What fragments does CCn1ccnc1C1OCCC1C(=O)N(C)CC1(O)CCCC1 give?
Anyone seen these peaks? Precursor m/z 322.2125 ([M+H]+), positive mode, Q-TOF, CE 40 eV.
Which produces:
Mz=81.071 | i=4 | assignment=C6H9+ / Mz=88.040 | i=3 / Mz=97.029 | i=16 | assignment=C5H5O2+ / Mz=110.097 | i=7 | assignment=C7H12N+ / Mz=112.113 | i=5 | assignment=C7H14N+ / Mz=121.077 | i=3 | assignment=C7H9N2+ / Mz=123.056 | i=7 | assignment=C6H7N2O+ / Mz=125.071 | i=19 | assignment=C6H9N2O+ / Mz=137.108 | i=4 | assignment=C8H13N2+ / Mz=147.092 | i=5 | assignment=C9H11N2+ / Mz=149.108 | i=7 | assignment=C9H13N2+ / Mz=163.087 | i=7 | assignment=C9H11N2O+ / Mz=165.067 | i=3 | assignment=C8H9N2O2+ / Mz=165.103 | i=3 | assignment=C9H13N2O+ / Mz=167.119 | i=14 | assignment=C9H15N2O+ / Mz=175.088 | i=12 | assignment=C10H11N2O+ / Mz=190.123 | i=3 | assignment=C12H16NO+ / Mz=193.098 | i=100 | assignment=C10H13N2O2+ / Mz=208.135 | i=24 | assignment=C12H18NO2+ / Mz=211.109 | i=9
CCS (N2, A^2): 174.3
